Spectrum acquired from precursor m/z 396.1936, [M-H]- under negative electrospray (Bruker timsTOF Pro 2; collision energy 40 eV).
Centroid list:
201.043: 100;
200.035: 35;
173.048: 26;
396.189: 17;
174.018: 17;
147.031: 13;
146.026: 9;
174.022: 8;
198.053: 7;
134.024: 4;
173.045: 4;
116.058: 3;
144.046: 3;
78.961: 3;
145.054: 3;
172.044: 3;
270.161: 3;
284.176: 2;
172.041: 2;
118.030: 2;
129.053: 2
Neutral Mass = 397.2002
Formula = C22H27N3O4
Groups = amide, secondary amine, benzene ring, piperidine, furan
Smiles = O=C(Nc1cccc(OCC(=O)N2CCCC3CNCCCC32)c1)c1ccco1
